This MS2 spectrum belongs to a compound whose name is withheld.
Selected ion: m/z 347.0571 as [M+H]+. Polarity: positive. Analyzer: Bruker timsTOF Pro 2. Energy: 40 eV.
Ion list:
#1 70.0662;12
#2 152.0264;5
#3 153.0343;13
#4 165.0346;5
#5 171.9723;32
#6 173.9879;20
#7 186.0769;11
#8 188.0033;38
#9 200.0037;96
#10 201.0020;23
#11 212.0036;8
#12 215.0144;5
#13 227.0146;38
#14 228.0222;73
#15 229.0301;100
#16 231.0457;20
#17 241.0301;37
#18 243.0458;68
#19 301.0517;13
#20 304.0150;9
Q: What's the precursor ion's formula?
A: C14H17Cl2N2O4+
Q: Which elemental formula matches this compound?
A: C14H16Cl2N2O4
Q: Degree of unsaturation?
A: 7
Q: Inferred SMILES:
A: O=C(O)COCC(=O)N1CCN(c2ccc(Cl)cc2Cl)CC1
